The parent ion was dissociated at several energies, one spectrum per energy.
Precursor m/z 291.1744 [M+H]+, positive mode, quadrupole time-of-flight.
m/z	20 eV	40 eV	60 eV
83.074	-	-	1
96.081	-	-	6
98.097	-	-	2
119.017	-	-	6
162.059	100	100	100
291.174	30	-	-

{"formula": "C13H26N2O3S", "smiles": "CC(C)N(C(=O)CN(C)C1CCS(=O)(=O)C1)C(C)C", "name": "2-[(1,1-dioxo-1lambda6-thiolan-3-yl)(methyl)amino]-N,N-bis(propan-2-yl)acetamide"}
